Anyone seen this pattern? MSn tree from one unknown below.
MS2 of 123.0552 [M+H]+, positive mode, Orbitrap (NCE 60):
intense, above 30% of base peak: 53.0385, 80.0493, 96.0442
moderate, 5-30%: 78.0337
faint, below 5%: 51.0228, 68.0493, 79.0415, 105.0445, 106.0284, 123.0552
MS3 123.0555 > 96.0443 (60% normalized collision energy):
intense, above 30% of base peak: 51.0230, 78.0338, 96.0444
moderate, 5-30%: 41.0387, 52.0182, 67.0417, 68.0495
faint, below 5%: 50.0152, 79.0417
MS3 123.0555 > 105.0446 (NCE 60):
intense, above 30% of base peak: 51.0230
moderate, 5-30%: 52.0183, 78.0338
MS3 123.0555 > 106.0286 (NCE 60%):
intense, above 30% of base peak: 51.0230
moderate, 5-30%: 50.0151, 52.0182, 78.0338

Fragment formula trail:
C6H7N2O+ -(CHN)-> C5H6NO+
C6H7N2O+ -(H2O)-> C6H5N2+
C6H7N2O+ -(H3N)-> C6H4NO+
1. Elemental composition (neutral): C6H6N2O
2. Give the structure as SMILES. NC(=O)c1cccnc1
3. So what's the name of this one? nicotinamide
4. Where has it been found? Homo sapiens, Crocus sativus, among others
